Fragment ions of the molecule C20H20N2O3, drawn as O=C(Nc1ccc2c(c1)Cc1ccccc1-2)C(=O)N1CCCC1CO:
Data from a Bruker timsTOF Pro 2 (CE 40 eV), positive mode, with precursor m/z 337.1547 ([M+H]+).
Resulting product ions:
major, >30%:
84.0809; 180.0813; 182.0963
moderate, 5-30%:
67.0544; 85.0651; 112.0758; 128.0710; 165.0702
Ion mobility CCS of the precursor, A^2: 188.4
